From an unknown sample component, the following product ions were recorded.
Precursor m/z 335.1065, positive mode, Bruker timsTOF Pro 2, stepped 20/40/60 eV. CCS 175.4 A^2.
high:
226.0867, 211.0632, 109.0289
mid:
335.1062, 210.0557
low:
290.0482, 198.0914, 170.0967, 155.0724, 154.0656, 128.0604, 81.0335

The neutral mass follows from [M+H]+ as 335.1065 - 1.0073 = 334.0992 Da.
Mass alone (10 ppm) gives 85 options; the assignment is C16H18N2O4S, error +1.5 ppm, RDBE 9.
The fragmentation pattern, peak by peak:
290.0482 C14H12NO4S+, loss of dimethylamine or ethylamine (C2H7N)
226.0867 C14H12NO2+, loss of C2H7NO2S
211.0632 C13H9NO2+, loss of C3H10NO2S
210.0557 C13H8NO2+, loss of C3H11NO2S
154.0656 C11H8N+, loss of C5H11NO4S
109.0289 C6H5O2+, loss of C10H14N2O2S
Interpreted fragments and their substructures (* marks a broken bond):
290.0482 *S(=O)(=O)c1ccc2c(c1)N(C(=O)c1occc1C)CC2
226.0867 *c1ccc2c(c1)N(C(=O)c1occc1C)CC2
211.0632 *c1ccc2c(c1)N(C(=O)c1occc1*)CC2
210.0557 *c1ccc2c(c1)N(C(=O)c1occc1*)CC2
Match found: C16H18N2O4S / CCNS(=O)(=O)c1ccc2c(c1)N(C(=O)c1occc1C)CC2
